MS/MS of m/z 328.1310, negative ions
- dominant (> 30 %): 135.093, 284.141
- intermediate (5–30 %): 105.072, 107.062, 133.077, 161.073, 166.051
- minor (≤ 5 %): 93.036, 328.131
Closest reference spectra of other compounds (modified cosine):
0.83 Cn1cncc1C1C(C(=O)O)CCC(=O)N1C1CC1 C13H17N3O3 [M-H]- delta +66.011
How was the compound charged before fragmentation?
[M-H]-
Calculate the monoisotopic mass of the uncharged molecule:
329.1376
Provide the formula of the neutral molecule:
C17H19N3O4
Q: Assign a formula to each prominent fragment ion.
284.141 C16H18N3O2-; 161.073 C9H9N2O-; 135.093 C8H11N2-
What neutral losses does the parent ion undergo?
CO2 (carbon dioxide) to 284.141
Putative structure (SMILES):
O=C(O)C1c2ccoc2CCN1C(=O)Cc1n[nH]c2c1CCCC2
Which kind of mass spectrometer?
Bruker timsTOF Pro 2
CE:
20/40/60 eV combined
Collision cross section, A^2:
180.6
